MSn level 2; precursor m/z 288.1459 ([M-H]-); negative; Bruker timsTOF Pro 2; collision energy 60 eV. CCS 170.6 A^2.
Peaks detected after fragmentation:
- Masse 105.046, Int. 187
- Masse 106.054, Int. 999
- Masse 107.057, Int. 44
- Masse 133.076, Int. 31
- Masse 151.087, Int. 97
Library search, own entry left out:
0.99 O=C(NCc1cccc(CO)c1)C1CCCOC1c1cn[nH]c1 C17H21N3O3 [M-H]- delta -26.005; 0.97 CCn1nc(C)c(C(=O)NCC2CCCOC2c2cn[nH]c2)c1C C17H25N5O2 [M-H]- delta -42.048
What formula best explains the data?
C14H19N5O2
Key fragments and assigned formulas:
151.087 C8H11N2O-; 106.054 C6H6N2-; 105.046 C6H5N2-
Structure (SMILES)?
Cn1nccc1C(=O)NCC1CCCOC1c1cn[nH]c1
